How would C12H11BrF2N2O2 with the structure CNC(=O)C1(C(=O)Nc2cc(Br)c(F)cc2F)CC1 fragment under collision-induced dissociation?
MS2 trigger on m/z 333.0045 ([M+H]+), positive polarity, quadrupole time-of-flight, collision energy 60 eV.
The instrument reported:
m/z, rel_int [%], ion
231.9446, 62, 
222.0365, 13, C11H6F2NO2+
205.9412, 100, C6H3BrF2N+
178.9301, 51, 
127.0223, 25, C6H3F2N+
126.0563, 58, C6H8NO2+
97.0292, 19, C5H5O2+
69.0341, 14, C4H5O+
CCS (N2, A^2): 165.5
